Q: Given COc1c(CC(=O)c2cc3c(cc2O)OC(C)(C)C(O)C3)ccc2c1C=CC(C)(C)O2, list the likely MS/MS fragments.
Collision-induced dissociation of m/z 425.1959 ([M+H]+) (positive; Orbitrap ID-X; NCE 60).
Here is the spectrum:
43.0179:12[C2H3O+] 105.0698:9[C8H9+] 135.0440:15[C8H7O2+] 142.0777:8[C11H10+] 143.0855:14[C11H11+] 145.0648:8[C10H9O+] 145.1012:16[C11H13+] 147.0441:13[C9H7O2+] 148.0519:11[C9H8O2+] 155.0855:20[C12H11+] 157.1011:8[C12H13+] 158.0726:18[C11H10O+] 161.0597:16[C10H9O2+] 161.0961:8[C11H13O+] 163.0389:14[C9H7O3+] 171.0805:65[C12H11O+] 173.0962:53[C12H13O+] 185.0962:18[C13H13O+] 189.0911:13[C12H13O2+] 203.1068:100[C13H15O2+]
